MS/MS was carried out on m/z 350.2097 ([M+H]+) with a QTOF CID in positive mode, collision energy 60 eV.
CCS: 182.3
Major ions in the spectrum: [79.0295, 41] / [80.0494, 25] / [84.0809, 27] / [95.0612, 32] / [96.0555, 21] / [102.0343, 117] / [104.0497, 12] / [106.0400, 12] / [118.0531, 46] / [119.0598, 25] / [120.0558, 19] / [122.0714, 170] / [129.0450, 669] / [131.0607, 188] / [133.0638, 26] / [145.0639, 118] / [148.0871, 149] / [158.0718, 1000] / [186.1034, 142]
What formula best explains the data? C19H23N7
Resolved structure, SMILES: C1CN(c2ncccn2)CCN1CCCNc1cnc2ccccc2n1
